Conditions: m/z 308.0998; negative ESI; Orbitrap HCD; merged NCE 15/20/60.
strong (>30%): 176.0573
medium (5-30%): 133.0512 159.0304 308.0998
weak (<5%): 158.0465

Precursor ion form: [M-H]-
What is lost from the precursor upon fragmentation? C5H8O4 (an anhydropentose) to 176.0573
Determine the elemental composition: C12H15N5O5
Functional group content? amide, alcohol, pyrimidine
Top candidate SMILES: NC(=O)c1cn(C2OC(CO)C(O)C2O)c2ncnc(N)c12
Molecule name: sangivamycin
